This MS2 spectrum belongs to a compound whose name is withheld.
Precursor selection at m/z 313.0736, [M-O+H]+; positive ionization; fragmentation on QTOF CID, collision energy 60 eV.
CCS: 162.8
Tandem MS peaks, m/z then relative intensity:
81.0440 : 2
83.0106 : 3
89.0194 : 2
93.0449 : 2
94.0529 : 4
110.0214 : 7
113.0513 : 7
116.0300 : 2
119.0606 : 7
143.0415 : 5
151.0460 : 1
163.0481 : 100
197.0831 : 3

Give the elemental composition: C13H11F3N4OS. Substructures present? benzene ring, imidazole, trifluoromethyl. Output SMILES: O=S(Cc1nccn1CC(F)(F)F)c1nc2ccccc2[nH]1.
